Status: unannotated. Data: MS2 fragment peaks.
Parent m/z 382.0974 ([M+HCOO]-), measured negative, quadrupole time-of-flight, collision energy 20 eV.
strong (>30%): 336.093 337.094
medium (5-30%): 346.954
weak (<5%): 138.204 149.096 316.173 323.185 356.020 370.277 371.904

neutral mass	337.0993
formula	C16H17ClFN3O2
rdbe	9
smiles	O=C(NCCc1ncc[nH]1)C1CCOC1c1ccc(Cl)c(F)c1
